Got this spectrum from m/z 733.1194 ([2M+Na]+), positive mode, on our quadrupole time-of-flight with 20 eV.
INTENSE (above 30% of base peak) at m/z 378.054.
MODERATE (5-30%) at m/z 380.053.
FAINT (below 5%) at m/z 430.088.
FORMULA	C16H18ClNO4S
